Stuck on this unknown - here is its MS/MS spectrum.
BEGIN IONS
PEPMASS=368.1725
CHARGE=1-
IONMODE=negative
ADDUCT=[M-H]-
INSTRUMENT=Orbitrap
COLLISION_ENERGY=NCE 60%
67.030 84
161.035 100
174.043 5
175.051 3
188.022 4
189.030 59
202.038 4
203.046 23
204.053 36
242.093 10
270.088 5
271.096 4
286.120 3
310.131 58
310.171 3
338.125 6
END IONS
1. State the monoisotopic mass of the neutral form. 369.1801
2. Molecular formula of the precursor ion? C19H22N5O3-
3. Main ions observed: 338.125 C17H16N5O3-, 310.131 C16H16N5O2-, 271.096 C14H13N3O3-, 242.093 C13H12N3O2-, 203.046 C10H7N2O3-, 189.030 C9H5N2O3-, 161.035 C8H5N2O2-, 67.030 C3H3N2-
4. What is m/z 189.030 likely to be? C9H5N2O3-
5. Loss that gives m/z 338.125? C2H6
6. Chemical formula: C19H23N5O3
7. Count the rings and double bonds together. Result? 11
8. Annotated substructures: methoxy, tertiary amine, benzene ring, piperidine, imidazole, pyrimidine
9. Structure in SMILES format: COc1cc2nc(CN3CCCC(n4ccnc4)C3)[nH]c(=O)c2cc1OC
